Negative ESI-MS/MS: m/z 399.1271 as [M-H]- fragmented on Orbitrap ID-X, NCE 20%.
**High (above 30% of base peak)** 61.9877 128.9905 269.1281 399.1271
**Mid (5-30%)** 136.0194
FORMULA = C22H22ClFN2O2
SMILES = O=C(NCc1ccc2c(c1)CCCN2C(=O)C1CCC1)c1cc(F)ccc1Cl
NAME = 2-CHLORO-N-[(1-CYCLOBUTANECARBONYL-1,2,3,4-TETRAHYDROQUINOLIN-6-YL)METHYL]-5-FLUOROBENZAMIDE
